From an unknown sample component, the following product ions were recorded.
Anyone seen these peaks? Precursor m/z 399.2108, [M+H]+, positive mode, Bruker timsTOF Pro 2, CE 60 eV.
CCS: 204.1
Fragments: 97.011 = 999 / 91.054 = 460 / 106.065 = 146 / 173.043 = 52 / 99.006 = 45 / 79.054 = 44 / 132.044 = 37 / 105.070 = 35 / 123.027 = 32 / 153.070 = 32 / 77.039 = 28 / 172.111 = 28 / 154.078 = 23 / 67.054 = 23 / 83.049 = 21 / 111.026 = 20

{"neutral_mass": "398.2028", "precursor_ion": "C23H31N2O2S+", "fragments": "106.065 C7H8N+; 97.011 C5H5S+; 91.054 C7H7+", "formula": "C23H30N2O2S", "smiles": "O=C(c1ccc(CN2CCCCC2)s1)N(Cc1ccccc1)CC1(CO)CC1", "name": "N-benzyl-N-{[1-(hydroxymethyl)cyclopropyl]methyl}-5-[(piperidin-1-yl)methyl]thiophene-2-carboxamide"}
